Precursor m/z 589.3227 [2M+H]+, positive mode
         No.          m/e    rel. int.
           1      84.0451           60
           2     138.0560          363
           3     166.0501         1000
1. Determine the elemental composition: C15H22N2O4
2. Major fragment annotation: 166.0501 C8H8NO3+, 138.0560 C7H8NO2+, 84.0451 C4H6NO+
3. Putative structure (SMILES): C1COCCC1(CC)NC(=O)Cn1c(C)cc(O)cc1=O
4. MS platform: Bruker timsTOF Pro 2
5. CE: 60 eV
6. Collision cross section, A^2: 235.4
